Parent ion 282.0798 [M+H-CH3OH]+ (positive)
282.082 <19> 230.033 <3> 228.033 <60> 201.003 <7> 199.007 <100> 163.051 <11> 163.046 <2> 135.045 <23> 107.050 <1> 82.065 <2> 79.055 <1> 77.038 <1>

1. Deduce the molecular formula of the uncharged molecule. C14H19NO5S
2. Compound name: 2-{4-[(4-methoxypiperidin-1-yl)sulfonyl]phenyl}acetic acid
3. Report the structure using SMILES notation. O=C(O)Cc1ccc(S(=O)(=O)N2CCC(OC)CC2)cc1
4. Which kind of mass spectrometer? Bruker timsTOF Pro 2
5. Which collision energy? 20 eV
6. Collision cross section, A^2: 160.5
